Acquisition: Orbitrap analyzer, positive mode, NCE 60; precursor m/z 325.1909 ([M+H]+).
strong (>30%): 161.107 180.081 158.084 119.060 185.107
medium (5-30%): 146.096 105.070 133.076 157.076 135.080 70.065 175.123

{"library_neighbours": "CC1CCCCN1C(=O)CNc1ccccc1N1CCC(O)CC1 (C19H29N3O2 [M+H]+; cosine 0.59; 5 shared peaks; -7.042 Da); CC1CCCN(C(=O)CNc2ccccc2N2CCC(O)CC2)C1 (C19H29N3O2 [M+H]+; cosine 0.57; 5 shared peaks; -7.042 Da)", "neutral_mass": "324.1838", "formula": "C20H24N2O2", "smiles": "Cc1cccc(OCC(=O)Nc2ccccc2N2CCCC2)c1C"}
